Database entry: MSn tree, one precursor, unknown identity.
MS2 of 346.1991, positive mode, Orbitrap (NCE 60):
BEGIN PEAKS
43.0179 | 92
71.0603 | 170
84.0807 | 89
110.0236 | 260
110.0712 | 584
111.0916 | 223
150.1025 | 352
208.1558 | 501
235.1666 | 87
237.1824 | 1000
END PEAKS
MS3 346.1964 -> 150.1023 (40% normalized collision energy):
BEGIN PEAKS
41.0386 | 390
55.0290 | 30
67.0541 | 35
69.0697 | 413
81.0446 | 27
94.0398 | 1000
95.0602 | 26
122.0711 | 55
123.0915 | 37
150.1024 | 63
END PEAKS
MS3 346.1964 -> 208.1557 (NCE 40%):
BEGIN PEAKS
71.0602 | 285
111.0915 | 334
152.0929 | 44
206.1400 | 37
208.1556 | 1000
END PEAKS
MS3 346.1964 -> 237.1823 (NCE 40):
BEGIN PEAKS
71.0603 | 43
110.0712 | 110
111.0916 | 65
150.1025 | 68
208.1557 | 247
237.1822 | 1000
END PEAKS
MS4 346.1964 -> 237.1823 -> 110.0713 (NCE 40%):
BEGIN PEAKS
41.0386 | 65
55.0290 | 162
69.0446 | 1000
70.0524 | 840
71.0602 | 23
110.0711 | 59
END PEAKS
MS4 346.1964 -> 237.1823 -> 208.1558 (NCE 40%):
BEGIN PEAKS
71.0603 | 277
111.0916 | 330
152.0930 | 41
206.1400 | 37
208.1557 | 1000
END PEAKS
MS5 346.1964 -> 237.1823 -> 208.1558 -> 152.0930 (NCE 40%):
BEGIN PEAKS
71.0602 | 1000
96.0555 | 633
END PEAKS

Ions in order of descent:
C16H24N7O2+ -(C6H6N2O2)-> C10H18N5+
C16H24N7O2+ -(C5H3NO2)-> C11H21N6+ -(CH3N)-> C10H18N5+ -(C4H8)-> C6H10N5+
1. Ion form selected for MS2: [M+H]+
2. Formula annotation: C16H23N7O2
3. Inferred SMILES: n1c(CNC(=O)c2cnoc2C)nc(N(C)C)nc1N1CCCCC1
